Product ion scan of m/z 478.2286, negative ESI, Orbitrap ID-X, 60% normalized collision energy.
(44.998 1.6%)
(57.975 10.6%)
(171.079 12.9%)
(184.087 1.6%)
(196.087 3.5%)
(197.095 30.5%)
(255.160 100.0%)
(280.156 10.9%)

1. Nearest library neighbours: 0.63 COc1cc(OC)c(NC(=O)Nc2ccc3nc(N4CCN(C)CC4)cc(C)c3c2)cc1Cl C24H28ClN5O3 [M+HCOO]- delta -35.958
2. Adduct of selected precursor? [M+HCOO]-
3. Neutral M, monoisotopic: 433.2300
4. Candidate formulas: C25H31N5S (+0.9 ppm), C16H35Cl2F2N7 (+1.1 ppm), C16H31F4N5O4 (-1.9 ppm), C19H33F2N5O2S (-4.4 ppm), C19H33ClF5N3 (+4.8 ppm); 47 CHNOPSFCl formulas within 5 ppm
5. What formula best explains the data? C25H31N5S
6. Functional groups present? tertiary amine; aniline nitrogen; benzene ring; pyridine; piperazine
7. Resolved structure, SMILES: Cc1cccc(CCNC(=S)Nc2ccc3nc(N4CCN(C)CC4)cc(C)c3c2)c1
8. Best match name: 3-[4-METHYL-2-(4-METHYLPIPERAZIN-1-YL)QUINOLIN-6-YL]-1-[2-(3-METHYLPHENYL)ETHYL]THIOUREA
